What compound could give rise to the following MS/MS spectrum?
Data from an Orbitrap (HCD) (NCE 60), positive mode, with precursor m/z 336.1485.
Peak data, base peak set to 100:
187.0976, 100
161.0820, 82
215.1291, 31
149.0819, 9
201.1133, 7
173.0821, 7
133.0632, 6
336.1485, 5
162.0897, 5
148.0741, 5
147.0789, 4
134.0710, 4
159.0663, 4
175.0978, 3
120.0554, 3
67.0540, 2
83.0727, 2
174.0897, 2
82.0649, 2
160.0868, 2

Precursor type [M+H]+; M(neutral) = 336.1485 - 1.0073 = 335.1412 Da.
Taking C15H21N5O2S from the 22 candidates at 5 ppm (-1.1 ppm error, RDBE 8).
Reading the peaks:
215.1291 C12H15N4+, loss of C3H7NO2S
201.1133 C11H13N4+, loss of C4H9NO2S
187.0976 C10H11N4+, loss of C5H11NO2S
173.0821 C9H9N4+, loss of C6H13NO2S
161.0820 C8H9N4+, loss of C7H13NO2S
149.0819 C7H9N4+, loss of C8H13NO2S
133.0632 C7H7N3+, loss of C8H15N2O2S
Name: N-(1-{3-methyl-3H-imidazo[4,5-b]pyridin-2-yl}piperidin-3-yl)cyclopropanesulfonamide; Formula: C15H21N5O2S; SMILES: Cn1c(N2CCCC(NS(=O)(=O)C3CC3)C2)nc2cccnc21
